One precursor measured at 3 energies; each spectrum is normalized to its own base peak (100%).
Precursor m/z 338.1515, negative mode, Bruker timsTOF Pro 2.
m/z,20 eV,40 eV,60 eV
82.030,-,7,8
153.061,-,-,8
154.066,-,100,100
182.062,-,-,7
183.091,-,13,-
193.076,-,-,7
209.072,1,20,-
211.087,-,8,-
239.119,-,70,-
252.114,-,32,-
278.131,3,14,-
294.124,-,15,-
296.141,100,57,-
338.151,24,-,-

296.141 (C17H18N3O2-) rules the low-energy spectrum, and 154.066 (C11H8N-) rules the high-energy one.
1. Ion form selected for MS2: [M-H]-
2. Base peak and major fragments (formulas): 296.141 C17H18N3O2-, 294.124 C17H16N3O2-, 278.131 C17H16N3O-, 252.114 C15H14N3O-, 239.119 C15H15N2O-, 209.072 C13H9N2O-, 183.091 C12H11N2-, 154.066 C11H8N-
3. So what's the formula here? C19H21N3O3
4. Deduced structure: CC(=O)N1CC(O)CC1C(=O)NCc1ccnc(-c2ccccc2)c1
